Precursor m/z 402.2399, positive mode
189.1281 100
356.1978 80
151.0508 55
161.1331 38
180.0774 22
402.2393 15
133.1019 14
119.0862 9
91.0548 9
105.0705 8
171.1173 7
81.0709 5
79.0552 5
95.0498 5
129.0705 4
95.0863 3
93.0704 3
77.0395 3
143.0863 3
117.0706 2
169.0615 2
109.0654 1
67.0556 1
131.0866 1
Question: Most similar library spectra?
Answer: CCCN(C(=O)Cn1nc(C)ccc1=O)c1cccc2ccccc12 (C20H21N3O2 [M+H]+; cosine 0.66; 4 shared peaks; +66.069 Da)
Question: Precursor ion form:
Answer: [M+H]+
Question: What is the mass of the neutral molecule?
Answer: 401.2315
Question: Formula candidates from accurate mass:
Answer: C15H37ClN5O3P (+0.9 ppm), C22H31N3O4 (+2.9 ppm), C17H31F4N3O3 (+6.2 ppm); 58 CHNOPSFCl formulas within 10 ppm
Question: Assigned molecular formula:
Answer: C22H31N3O4
Question: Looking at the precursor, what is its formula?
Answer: C22H32N3O4+
Question: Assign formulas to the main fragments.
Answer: 356.1978 C20H26N3O3+, 189.1281 C13H17O+, 180.0774 C8H10N3O2+, 161.1331 C12H17+, 151.0508 C7H7N2O2+, 133.1019 C10H13+, 119.0862 C9H11+, 105.0705 C8H9+
Question: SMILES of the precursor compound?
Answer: CCOC(=O)C(CNC(=O)c1c(C)c(C)n[nH]c1=O)C1C2CC3CC(C2)CC1C3
Question: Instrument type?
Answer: Bruker timsTOF Pro 2
Question: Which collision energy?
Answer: 20/40/60 eV combined
Question: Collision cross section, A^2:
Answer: 198.2
